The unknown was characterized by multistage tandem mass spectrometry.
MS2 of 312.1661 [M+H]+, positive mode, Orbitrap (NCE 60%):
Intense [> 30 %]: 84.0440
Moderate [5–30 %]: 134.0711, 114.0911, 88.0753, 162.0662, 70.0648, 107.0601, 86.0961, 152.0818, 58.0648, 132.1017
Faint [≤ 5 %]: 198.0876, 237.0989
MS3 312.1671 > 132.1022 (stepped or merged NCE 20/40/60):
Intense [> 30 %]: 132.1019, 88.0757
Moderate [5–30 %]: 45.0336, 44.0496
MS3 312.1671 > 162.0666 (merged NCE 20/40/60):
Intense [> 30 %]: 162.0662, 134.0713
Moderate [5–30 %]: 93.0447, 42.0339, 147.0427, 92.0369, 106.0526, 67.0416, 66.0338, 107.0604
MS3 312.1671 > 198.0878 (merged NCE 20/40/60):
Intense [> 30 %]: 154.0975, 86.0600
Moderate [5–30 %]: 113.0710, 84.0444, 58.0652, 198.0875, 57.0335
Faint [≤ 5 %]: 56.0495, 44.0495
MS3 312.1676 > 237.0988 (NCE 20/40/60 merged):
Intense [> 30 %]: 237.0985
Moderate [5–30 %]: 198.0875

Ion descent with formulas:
C13H22N5O4+ -(C7H8N4O2)-> C6H14NO2+
C13H22N5O4+ -(C3H9NO)-> C10H13N4O3+
formula: C13H21N5O4
name: Xanthinol
smiles: CN(CCO)CC(O)Cn1cnc2c1c(=O)n(C)c(=O)n2C
